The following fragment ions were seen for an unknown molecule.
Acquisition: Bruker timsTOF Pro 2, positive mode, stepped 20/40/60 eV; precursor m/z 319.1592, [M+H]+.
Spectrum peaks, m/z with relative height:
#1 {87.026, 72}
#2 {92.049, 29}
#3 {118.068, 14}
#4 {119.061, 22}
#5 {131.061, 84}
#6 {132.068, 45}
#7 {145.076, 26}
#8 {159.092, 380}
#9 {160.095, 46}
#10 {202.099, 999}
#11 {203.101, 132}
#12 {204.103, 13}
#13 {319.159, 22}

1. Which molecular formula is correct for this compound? C16H22N4OS
2. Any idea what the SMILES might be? CN(C(=O)NCCCc1nc2ccccc2[nH]1)C1CCSC1
